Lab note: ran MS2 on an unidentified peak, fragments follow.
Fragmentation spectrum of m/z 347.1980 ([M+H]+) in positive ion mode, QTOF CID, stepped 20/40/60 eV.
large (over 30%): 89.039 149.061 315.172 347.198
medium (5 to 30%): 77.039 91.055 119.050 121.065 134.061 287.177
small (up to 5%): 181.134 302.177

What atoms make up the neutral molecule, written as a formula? C19H26N2O4. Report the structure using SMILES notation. COCc1cccc(C(=O)N2CCC(C3CCC(C(N)=O)O3)CC2)c1.
